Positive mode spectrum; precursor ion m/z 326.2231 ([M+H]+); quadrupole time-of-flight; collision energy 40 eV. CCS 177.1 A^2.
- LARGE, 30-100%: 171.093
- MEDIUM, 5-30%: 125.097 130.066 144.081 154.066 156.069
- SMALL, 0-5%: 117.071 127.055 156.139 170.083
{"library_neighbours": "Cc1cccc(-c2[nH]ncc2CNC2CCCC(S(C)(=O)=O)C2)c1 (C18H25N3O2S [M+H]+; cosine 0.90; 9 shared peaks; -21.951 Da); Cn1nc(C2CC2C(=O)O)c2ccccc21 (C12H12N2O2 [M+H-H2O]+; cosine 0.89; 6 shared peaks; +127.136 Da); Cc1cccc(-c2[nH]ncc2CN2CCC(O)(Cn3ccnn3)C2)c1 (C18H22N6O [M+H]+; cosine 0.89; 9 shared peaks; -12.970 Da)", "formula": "C20H27N3O", "precursor_ion": "C20H28N3O+", "smiles": "Cc1cccc(-c2[nH]ncc2CN(C)C2C3CCOC3C2(C)C)c1"}
